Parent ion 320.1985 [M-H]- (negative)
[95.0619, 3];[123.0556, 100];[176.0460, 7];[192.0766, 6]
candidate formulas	C17H27N3O3 (+1.7 ppm), C14H28FN3O4 (-1.9 ppm), C15H29F2N3S (+2.3 ppm), C17H30ClF2N (+7.1 ppm), C12H25F2N7O (-9.6 ppm); 15 CHNOPSFCl formulas within 10 ppm
formula	C17H27N3O3
precursor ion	C17H26N3O3-
groups	amide
smiles	CCOC1CC(NC(=O)c2c(C)c(C)n[nH]c2=O)C1(CC)CC
instrument	Bruker timsTOF Pro 2
collision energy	60 eV
ccs	186.9
